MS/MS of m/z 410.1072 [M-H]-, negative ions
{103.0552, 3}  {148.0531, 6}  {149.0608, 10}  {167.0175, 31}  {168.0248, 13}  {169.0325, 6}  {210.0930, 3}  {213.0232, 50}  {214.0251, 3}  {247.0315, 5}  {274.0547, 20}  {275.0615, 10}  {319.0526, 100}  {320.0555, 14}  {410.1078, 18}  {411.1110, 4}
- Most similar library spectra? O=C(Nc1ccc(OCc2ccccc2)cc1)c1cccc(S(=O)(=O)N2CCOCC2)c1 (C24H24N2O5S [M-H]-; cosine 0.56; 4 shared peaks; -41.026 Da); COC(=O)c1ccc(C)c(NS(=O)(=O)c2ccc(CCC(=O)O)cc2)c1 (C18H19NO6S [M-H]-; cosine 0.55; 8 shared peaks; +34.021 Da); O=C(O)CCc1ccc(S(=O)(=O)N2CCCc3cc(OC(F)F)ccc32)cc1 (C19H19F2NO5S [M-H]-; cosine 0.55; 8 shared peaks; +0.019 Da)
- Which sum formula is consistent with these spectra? C22H21NO5S
- Can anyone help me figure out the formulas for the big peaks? 319.0526 C15H13NO5S-, 275.0615 C14H13NO3S-, 274.0547 C14H12NO3S-, 213.0232 C9H9O4S-, 169.0325 C8H9O2S-, 167.0175 C8H7O2S-, 149.0608 C9H9O2-, 148.0531 C9H8O2-
- Output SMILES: C(=O)(O)CCc1ccc(S(=O)(=O)Nc2ccc(OCc3ccccc3)cc2)cc1
- Which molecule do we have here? 3-(4-{[4-(benzyloxy)phenyl]sulfamoyl}phenyl)propanoic acid
- Instrument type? Bruker timsTOF Pro 2
- CE: 20/40/60 eV combined
- Collision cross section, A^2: 190.7
